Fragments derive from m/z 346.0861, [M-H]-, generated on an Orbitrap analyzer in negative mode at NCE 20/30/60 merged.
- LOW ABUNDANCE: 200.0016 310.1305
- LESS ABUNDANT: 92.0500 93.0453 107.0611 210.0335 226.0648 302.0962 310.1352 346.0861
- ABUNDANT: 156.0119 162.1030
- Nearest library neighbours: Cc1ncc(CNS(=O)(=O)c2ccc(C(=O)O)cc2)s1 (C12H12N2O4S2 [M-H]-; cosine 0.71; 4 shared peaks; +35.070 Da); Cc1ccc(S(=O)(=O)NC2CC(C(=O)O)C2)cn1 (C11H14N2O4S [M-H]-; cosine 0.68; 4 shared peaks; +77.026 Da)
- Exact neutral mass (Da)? 347.0940
- Molecular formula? C16H17N3O4S
- Present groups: carboxylic acid; sulfonamide; benzene ring; pyrimidine
- Structural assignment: Cc1ncc2c(n1)CCC(NS(=O)(=O)c1cccc(C(=O)O)c1)C2
